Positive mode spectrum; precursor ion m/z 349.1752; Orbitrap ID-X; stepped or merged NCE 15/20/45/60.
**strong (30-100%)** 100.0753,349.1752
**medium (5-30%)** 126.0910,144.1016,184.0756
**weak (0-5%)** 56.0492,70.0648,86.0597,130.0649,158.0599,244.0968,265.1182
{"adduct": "[M+H]+", "formula": "C18H24N2O5", "smiles": "C(=O)(Cc1c[nH]c2ccc(OCC(O)CN3CCOCC3)cc12)OC", "name": "methyl {5-[2-hydroxy-3-(4-morpholinyl)propoxy]-1H-indol-3-yl}acetate"}
